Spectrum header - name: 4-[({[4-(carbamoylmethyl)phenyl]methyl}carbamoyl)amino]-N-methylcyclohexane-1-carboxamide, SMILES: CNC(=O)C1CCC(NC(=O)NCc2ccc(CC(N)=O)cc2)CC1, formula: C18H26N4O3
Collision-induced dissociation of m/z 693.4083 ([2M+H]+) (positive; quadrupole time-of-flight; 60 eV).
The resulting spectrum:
n m/z Relative
1 105.069 22
2 126.093 16
3 140.108 54
4 141.117 5
5 148.077 100
6 157.132 5
7 165.098 9
8 165.104 12
9 183.115 13
Collision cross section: 250.6
